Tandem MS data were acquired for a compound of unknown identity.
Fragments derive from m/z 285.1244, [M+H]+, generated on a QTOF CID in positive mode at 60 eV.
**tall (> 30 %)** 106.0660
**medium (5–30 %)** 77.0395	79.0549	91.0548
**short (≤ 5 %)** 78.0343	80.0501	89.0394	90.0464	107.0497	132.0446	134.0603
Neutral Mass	284.1161
Fragments	106.0660 C7H8N+, 91.0548 C7H7+, 89.0394 C7H5+, 79.0549 C6H7+, 77.0395 C6H5+
Formula	C16H16N2O3
Smiles	NC(=O)c1ccc(CN2C(=O)C3CC=CCC3C2=O)cc1
